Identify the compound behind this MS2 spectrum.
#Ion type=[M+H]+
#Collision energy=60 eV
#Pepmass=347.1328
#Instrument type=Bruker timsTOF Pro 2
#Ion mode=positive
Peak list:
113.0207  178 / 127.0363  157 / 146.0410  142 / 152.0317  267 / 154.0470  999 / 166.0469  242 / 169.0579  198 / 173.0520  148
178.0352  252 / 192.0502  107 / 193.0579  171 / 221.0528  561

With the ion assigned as [M+H]+, the free molecule has mass 347.1328 - 1.0073 = 346.1255.
My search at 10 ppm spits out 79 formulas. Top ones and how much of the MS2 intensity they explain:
C9H23FN6O3S2 -0.5 ppm, 96%
C10H27N4O3PS2 -2.0 ppm, 96%
C10H16F2N10S +2.0 ppm, 84%
C12H22N6O2S2 +2.8 ppm, 92%
C17H16F2N4O2 +4.0 ppm, 100%
Formula C17H16F2N4O2 matches the most product ion signal (+4.0 ppm, 11 rings plus double bonds).
Peak-by-peak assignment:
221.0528 C11H7F2N2O+, loss of C6H10N2O
193.0579 C10H7F2N2+, loss of C7H10N2O2
192.0502 C10H6F2N2+, loss of C7H11N2O2
178.0352 C9H4F2N2+, loss of C8H13N2O2
113.0207 C6H3F2+, loss of C11H14N4O2
Assign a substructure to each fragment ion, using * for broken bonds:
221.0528 *C(=O)c1cnn(-c2ccc(F)cc2F)c1C
193.0579 *c1cnn(-c2ccc(F)cc2F)c1C
192.0502 *c1cnn(-c2ccc(F)cc2F)c1C
178.0352 *c1cnn(-c2ccc(F)cc2F)c1*
Pretty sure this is Cc1cc(CN(C)C(=O)c2cnn(-c3ccc(F)cc3F)c2C)no1 - formula checks out as C17H16F2N4O2.
